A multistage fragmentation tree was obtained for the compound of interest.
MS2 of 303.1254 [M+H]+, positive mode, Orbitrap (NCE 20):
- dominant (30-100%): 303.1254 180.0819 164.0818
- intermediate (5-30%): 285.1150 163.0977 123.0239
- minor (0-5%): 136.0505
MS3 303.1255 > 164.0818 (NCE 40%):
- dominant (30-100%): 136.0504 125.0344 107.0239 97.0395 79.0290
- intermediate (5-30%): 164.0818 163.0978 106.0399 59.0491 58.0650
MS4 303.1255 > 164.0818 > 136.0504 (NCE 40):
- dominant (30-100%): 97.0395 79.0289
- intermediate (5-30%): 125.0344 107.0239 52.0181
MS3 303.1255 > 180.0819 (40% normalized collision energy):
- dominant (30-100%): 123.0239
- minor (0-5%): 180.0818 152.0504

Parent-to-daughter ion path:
C15H16FN4O2+ -(C7H6FNO)-> C8H10N3O+ -(C2H4)-> C6H6N3O+
C15H16FN4O2+ -(C5H5N3O)-> C10H11FNO+
Q: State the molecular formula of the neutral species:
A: C15H15FN4O2
Q: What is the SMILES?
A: O=C(NCCCNC(=O)c1ccccc1F)c1cnccn1
